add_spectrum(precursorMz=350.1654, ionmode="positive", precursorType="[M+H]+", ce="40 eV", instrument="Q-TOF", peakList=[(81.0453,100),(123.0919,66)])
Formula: C16H23N5O2S
Rdbe: 8
Groups: tertiary amine; sulfonamide; pyridine; piperazine; pyrazole
Smiles: CC(C)n1cc(CN2CCN(S(=O)(=O)c3cccnc3)CC2)cn1
